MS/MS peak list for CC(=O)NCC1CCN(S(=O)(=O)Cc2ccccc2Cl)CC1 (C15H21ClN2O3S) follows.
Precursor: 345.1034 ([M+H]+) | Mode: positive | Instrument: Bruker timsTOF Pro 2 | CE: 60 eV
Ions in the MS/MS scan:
89.039 (20) <C7H5+>
90.047 (6) <C7H6+>
91.051 (4)
96.081 (3) <C6H10N+>
99.001 (7)
125.015 (100) <C7H6Cl+>
126.038 (3) <C6H8NS+>
Collision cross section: 171.3
